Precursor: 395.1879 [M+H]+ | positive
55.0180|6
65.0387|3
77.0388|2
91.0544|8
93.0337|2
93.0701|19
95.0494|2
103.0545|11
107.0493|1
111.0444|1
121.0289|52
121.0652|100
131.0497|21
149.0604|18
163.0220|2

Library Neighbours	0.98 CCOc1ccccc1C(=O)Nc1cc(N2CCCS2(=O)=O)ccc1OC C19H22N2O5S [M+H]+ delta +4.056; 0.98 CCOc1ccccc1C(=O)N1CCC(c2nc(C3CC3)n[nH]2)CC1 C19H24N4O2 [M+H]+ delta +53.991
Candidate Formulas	C22H23FN4O2 (+0.3 ppm), C15H28F5N2O2P (-0.6 ppm), C14H27F5N4OS (-4.9 ppm); 51 CHNOPSFCl formulas within 5 ppm
Formula	C22H23FN4O2
Fragments	149.0604 C9H9O2+; 131.0497 C9H7O+; 121.0652 C8H9O+; 121.0289 C7H5O2+; 103.0545 C8H7+; 93.0701 C7H9+; 91.0544 C7H7+; 55.0180 C3H3O+
Smiles	CCOc1ccccc1C(=O)N1CCN(c2nccn2-c2ccccc2F)CC1
Instrument	Orbitrap ID-X
Collision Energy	NCE 60%
